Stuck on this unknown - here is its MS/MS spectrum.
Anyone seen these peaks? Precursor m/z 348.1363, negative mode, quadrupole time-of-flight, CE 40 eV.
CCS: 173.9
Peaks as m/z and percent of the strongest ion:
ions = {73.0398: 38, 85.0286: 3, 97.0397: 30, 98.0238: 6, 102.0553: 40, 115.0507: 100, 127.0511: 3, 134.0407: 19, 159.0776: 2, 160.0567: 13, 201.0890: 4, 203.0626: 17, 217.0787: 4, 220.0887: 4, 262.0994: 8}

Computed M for [M-H]-: 348.1363 + 1.0073 = 349.1436
We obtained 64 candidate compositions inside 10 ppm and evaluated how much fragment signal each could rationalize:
C17H20FN3O4 -0.6 ppm, 100%
C10H20FN9O2S -2.6 ppm, 100%
C10H17F2N9O3 +3.8 ppm, 99%
Parsimony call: C17H20FN3O4 (-0.6 ppm, RDBE 9) beats C10H20FN9O2S, which covers the fragments equally but needs more heteroatom kinds.
Explaining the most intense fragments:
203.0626 C11H8FN2O-, loss of C6H11NO3
134.0407 C8H5FN-, loss of C9H14N2O4
115.0507 C4H7N2O2-, loss of C13H12FNO2
102.0553 C4H8NO2-, loss of C13H11FN2O2
97.0397 C4H5N2O-, loss of C13H14FNO3
Substructures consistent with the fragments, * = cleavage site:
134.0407 *c1c[nH]c2cc(F)ccc12
115.0507 *NC(=O)C(*)NC(C)=O
102.0553 *NCC(C)C(=O)O
The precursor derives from 3-[2-acetamido-3-(6-fluoro-1H-indol-3-yl)propanamido]-2-methylpropanoic acid (C17H20FN3O4), SMILES CC(=O)NC(Cc1c[nH]c2cc(F)ccc12)C(=O)NCC(C)C(=O)O.
